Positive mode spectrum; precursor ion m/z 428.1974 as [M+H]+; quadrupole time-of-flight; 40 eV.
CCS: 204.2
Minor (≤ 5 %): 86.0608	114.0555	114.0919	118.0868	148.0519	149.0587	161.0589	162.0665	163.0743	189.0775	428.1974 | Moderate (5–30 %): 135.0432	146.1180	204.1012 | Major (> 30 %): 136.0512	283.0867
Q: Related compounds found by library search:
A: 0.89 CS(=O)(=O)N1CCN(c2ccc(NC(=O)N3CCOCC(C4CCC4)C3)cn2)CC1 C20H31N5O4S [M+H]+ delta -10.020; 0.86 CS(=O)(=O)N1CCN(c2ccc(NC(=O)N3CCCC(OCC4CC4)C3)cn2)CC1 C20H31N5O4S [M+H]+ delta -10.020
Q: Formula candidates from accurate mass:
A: C18H29N5O5S (+2.8 ppm), C18H36Cl2N3O2P (-4.9 ppm), C31H25NO (-8.2 ppm); 126 CHNOPSFCl formulas within 10 ppm
Q: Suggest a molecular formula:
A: C18H29N5O5S
Q: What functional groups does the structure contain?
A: methoxy, sulfonamide, urea, pyridine, piperazine, morpholine
Q: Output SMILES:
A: COCCC1COCCN1C(=O)Nc1ccc(N2CCN(S(C)(=O)=O)CC2)nc1
